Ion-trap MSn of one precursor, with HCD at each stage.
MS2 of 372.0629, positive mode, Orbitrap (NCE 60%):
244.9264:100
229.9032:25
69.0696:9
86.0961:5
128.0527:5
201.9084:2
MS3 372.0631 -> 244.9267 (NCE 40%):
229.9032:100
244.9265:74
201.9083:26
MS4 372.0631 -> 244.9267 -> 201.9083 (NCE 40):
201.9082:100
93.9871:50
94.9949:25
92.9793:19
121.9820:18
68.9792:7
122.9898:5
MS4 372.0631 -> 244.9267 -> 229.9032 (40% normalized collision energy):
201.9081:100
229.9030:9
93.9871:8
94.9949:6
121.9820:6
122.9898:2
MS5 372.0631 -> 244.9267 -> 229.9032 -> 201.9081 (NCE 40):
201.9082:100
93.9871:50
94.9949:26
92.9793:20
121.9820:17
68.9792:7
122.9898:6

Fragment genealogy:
C16H23BrNO2S+ -(C8H17N)-> C8H6BrO2S+ -(C2H3O)-> C6H3BrOS+
C16H23BrNO2S+ -(C8H17N)-> C8H6BrO2S+ -(CH3)-> C7H3BrO2S+ -(CO)-> C6H3BrOS+
What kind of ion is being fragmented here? [M+H]+
Formula: C16H22BrNO2S
Give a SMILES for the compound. COc1cc(C(=S)N2CCCCC2)cc(Br)c1OC(C)C
